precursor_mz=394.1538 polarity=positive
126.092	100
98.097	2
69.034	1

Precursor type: [M+H]+
Candidate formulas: C16H27NO8S (+2.0 ppm), C19H24ClN3O4 (+2.5 ppm), C17H26ClF2N3OS (+3.1 ppm), C11H23ClF3N7O3 (-9.6 ppm); 119 CHNOPSFCl formulas within 10 ppm
Assigned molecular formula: C19H24ClN3O4
Write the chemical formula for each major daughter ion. 126.092 C7H12NO+
Putative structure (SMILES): CCC(C(=O)Nc1ccc(C(=O)N2CCOCC2)c(Cl)c1)N1CCCC1=O
Which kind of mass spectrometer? Bruker timsTOF Pro 2
CE: 40 eV
Collision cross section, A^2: 196.2
